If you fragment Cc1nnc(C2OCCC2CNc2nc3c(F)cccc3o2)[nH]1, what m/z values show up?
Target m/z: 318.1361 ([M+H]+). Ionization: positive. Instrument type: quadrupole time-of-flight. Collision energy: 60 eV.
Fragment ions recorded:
<peaks>
  '78.034' '23'
  '83.030' '21'
  '95.030' '28'
  '95.061' '18'
  '96.056' '17' <C4H6N3+>
  '111.025' '16'
  '134.072' '16'
  '136.087' '49' <C7H10N3+>
  '137.028' '27'
  '138.035' '16' <C7H5FNO+>
  '165.046' '100' <C8H6FN2O+>
  '166.098' '21' <C8H12N3O+>
</peaks>
CCS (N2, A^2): 166.6
